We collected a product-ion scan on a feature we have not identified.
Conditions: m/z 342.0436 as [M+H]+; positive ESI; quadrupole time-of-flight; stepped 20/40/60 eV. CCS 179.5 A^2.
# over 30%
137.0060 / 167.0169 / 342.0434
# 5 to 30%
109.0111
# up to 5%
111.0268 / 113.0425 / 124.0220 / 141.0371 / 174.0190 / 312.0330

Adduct [M+H]+ -> M = 342.0436 - 1.0073 = 341.0363 Da
Accurate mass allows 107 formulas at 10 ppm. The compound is C15H13F2NO2S2 (+2.2 ppm, 9 rings plus double bonds).
Given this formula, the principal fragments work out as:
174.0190 C7H6F2NS+, loss of C8H8O2S
167.0169 C8H7O2S+, loss of C7H7F2NS
137.0060 C7H5OS+, loss of C8H9F2NOS
124.0220 C6H6NS+, loss of C9H8F2O2S
109.0111 C6H5S+, loss of C9H9F2NO2S
Substructure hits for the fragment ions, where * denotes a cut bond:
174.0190 *Nc1ccc(SC(F)F)cc1
167.0169 *C(=O)c1cc2c(s1)CCOC2
137.0060 *c1cc2c(s1)CCOC2
124.0220 *Nc1ccc(S*)cc1
Everything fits O=C(Nc1ccc(SC(F)F)cc1)c1cc2c(s1)CCOC2, a C15H13F2NO2S2 molecule.
